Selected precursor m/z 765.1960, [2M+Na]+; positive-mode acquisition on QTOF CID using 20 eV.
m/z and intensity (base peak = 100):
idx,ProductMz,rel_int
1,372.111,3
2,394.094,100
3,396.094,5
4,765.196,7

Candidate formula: C16H21NO7S
Precursor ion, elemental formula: C32H42N2NaO14S2+
Which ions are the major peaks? 394.094 C16H21NNaO7S+
